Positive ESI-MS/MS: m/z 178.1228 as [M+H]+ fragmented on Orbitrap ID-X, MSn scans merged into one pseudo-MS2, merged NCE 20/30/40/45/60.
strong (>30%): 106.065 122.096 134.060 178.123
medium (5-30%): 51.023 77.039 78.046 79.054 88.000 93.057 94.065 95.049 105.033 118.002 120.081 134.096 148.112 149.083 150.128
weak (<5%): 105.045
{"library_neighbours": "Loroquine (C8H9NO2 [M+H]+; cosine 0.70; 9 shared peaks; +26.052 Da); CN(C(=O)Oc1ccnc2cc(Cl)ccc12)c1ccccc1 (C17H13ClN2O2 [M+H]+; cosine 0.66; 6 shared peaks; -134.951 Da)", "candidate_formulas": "C11H15NO (+0.9 ppm)", "formula": "C11H15NO", "precursor_ion": "C11H16NO+", "groups": "aldehyde; aniline nitrogen; benzene ring", "name": "4-(Diethylamino)benzaldehyde", "smiles": "CCN(CC)c1ccc(C=O)cc1"}
